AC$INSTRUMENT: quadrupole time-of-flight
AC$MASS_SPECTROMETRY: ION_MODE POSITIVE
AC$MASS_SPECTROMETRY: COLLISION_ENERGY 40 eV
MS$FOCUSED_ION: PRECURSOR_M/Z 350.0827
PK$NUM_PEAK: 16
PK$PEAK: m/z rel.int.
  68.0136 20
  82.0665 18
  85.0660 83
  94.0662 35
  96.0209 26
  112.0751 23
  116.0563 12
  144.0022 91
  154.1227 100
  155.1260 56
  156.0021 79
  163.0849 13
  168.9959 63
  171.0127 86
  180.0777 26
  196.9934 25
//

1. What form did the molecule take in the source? [M+H]+
2. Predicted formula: C15H13ClFN5O2
3. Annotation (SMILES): CC1(Cn2cc(-c3nc(-c4ccc(F)cc4Cl)no3)nn2)COC1
